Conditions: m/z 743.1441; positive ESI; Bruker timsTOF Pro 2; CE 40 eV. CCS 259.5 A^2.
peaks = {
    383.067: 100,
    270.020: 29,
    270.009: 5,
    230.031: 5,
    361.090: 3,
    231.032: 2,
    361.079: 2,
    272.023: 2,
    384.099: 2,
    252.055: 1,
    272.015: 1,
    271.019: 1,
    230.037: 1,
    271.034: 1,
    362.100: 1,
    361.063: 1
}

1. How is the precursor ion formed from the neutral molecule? [2M+Na]+
2. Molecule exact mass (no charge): 360.0780
3. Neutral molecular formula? C17H16N2O5S
4. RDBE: 11
5. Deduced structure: O=C(Nc1cccc(C(=O)N2CCOCC2C(=O)O)c1)c1cccs1
